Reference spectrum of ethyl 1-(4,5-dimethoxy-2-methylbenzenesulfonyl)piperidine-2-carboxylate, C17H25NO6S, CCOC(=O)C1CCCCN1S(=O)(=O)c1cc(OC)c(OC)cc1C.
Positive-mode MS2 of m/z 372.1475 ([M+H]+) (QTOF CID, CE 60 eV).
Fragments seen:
TALL: 78.0466 [C6H6+]	108.0570 [C7H8O+]	121.0287 [C7H5O2+]	136.0522 [C8H8O2+]	151.0756 [C9H11O2+]
MEDIUM: 65.0389 [C5H5+]	77.0389 [C6H5+]	79.0542 [C6H7+]	80.0620 [C6H8+]	91.0545 [C7H7+]	93.0336 [C6H5O+]	106.0414 [C7H6O+]	107.0494 [C7H7O+]	109.0286 [C6H5O2+]	124.0524 [C7H8O2+]	135.0443 [C8H7O2+]	139.0758 [C8H11O2+]	164.0376 [C5H10NO3S+]	167.0708
SHORT: 123.0440 [C7H7O2+]
CCS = 181.5
